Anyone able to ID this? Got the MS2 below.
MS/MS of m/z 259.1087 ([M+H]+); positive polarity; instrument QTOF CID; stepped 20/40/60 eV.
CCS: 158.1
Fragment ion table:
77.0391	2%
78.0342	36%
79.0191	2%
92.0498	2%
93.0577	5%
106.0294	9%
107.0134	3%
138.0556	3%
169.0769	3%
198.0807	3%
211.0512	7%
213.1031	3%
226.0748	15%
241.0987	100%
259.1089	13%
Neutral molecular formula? C14H14N2O3. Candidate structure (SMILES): O(C)c1ccc(OC)c(NC(=O)c2ccccn2)c1.
